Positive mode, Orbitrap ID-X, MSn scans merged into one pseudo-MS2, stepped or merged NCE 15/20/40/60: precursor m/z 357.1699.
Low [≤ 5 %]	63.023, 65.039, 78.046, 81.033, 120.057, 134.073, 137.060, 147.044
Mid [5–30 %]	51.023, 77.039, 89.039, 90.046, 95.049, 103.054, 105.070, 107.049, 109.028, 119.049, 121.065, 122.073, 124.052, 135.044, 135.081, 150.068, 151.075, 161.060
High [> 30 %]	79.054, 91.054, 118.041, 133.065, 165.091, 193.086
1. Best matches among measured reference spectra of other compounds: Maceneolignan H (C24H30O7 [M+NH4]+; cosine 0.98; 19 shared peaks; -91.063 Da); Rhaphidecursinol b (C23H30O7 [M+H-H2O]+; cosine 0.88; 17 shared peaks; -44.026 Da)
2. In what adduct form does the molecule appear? [M+H-H2O]+
3. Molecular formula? C21H26O6
4. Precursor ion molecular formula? C21H25O5+
5. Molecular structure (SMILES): C=CCc1cc(OC)c(OC(C)C(O)c2ccc(O)c(OC)c2)c(OC)c1
6. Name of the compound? Myrislignan
